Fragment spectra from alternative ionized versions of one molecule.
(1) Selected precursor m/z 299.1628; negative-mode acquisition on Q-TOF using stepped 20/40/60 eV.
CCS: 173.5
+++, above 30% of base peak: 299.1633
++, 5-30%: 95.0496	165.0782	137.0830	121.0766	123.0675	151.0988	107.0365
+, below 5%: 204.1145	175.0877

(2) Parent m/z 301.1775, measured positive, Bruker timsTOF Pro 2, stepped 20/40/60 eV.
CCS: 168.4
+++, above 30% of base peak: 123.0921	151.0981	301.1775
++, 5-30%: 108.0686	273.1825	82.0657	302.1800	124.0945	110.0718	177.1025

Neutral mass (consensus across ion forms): 300.1701 from 299.1628 as [M-H]-; 300.1702 from 301.1775 as [M+H]+
FORMULA	C15H20N6O
FRAGMENTS	from the [M-H]- precursor, 165.0782 C7H9N4O-, 151.0988 C7H11N4-, 137.0830 C6H9N4-, 123.0675 C5H7N4-, 121.0766 C7H9N2-
NAME	N-(3-ethylpyridin-4-yl)-3,7-dimethyl-5H,6H,7H,8H-[1,2,4]triazolo[4,3-a]pyrazine-6-carboxamide
SMILES	CCc1cnccc1NC(=O)C1Cn2c(C)nnc2CN1C
